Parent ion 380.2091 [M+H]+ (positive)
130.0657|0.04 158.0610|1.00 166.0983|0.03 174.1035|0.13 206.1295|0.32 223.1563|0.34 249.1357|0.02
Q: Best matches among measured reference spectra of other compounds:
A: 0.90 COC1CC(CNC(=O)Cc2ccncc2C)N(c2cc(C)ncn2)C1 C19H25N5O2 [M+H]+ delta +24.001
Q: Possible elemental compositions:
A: C18H26FN5O3 (-0.4 ppm), C21H25N5O2 (+2.6 ppm), C16H25F4N5O (+6.1 ppm), C19H24F3N5 (+9.1 ppm); 43 CHNOPSFCl formulas within 10 ppm
Q: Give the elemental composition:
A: C21H25N5O2
Q: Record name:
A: N-{[(2S,4S)-4-methoxy-1-(6-methylpyrimidin-4-yl)pyrrolidin-2-yl]methyl}-2-methyl-1H-indole-3-carboxamide
Q: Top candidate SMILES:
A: COC1CC(CNC(=O)c2c(C)[nH]c3ccccc23)N(c2cc(C)ncn2)C1
Q: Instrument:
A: Bruker timsTOF Pro 2
Q: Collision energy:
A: 40 eV
Q: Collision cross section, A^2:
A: 191.8
